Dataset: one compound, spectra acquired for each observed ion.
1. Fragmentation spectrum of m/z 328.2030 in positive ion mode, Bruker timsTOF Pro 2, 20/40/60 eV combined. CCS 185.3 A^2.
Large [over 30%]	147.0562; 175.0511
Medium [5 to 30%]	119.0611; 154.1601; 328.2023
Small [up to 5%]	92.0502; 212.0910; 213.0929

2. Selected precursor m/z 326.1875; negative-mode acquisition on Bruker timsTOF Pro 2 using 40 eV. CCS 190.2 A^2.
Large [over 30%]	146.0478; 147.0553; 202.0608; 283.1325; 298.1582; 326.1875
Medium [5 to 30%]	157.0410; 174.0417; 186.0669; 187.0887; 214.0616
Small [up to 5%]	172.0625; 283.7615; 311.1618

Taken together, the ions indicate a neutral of 327.1957 from 328.2030 as [M+H]+; 327.1948 from 326.1875 as [M-H]-.
Formula:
C19H25N3O2
Which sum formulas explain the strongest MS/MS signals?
from the [M-H]- precursor, 283.1325 C16H17N3O2-; 202.0608 C10H8N3O2-; 174.0417 C9H6N2O2-; 147.0553 C8H7N2O-; 146.0478 C8H6N2O-
Write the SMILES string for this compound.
Cn1c(=O)[nH]c2ccc(C(=O)N(CC3CCCCC3)C3CC3)cc21
So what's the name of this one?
N-(cyclohexylmethyl)-N-cyclopropyl-3-methyl-2-oxo-2,3-dihydro-1H-1,3-benzodiazole-5-carboxamide
